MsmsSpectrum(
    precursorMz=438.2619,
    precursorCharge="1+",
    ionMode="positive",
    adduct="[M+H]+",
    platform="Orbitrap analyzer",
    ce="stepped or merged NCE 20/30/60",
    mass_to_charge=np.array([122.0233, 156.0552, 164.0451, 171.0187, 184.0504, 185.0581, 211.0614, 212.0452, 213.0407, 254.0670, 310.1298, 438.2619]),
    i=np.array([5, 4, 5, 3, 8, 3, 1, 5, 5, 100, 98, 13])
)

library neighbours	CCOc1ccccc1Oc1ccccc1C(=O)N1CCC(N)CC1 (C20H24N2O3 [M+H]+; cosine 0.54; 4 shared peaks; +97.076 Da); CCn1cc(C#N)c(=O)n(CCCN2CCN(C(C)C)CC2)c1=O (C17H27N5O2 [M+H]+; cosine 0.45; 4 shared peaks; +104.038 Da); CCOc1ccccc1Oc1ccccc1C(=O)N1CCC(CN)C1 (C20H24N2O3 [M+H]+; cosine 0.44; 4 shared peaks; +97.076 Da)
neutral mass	437.2539
candidate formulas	C23H31N7O2 (+1.6 ppm), C20H35ClF3N5 (+3.0 ppm), C21H41FNO3PS (+4.0 ppm); 34 CHNOPSFCl formulas within 5 ppm
formula	C23H31N7O2
class	Organoheterocyclic compounds > Pyridines and derivatives > Pyrazolylpyridines
smiles	CCCN1CCN(C(=O)c2cnn(-c3cc(-c4nc(C(C)(C)C)no4)ccn3)c2C)CC1
